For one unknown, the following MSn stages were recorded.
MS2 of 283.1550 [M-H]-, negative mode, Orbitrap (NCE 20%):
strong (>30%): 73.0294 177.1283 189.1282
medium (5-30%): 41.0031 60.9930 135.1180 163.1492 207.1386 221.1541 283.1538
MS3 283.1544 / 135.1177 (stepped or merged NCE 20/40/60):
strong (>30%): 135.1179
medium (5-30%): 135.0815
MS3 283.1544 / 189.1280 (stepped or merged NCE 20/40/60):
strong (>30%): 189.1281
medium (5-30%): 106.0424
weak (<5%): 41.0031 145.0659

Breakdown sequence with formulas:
C15H23O5-, minus C5H8O5 gives C10H15-
C15H23O5-, minus C2H6O4 gives C13H17O-
{"formula": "C15H24O5", "name": "(4E,6E)-2-(hydroxymethyl)-3-(3-methoxy-3-oxopropyl)deca-4,6-dienoic acid", "smiles": "CCCC=CC=CC(CCC(=O)OC)C(CO)C(=O)O"}
